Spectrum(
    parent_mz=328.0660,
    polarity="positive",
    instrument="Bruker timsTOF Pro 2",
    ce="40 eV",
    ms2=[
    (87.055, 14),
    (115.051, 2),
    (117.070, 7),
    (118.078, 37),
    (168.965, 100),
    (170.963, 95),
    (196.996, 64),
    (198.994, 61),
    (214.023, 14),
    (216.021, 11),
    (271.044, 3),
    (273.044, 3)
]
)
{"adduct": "[M+H]+", "neutral_mass": "327.0582", "precursor_ion": "C13H19BrN3O2+", "fragments": "196.996 C9H10Br+; 168.965 C7H6Br+; 118.078 C9H10+", "formula": "C13H18BrN3O2", "rdbe": "6", "smiles": "CC(Cc1ccc(Br)cc1)NC(=O)CNC(=O)CN"}
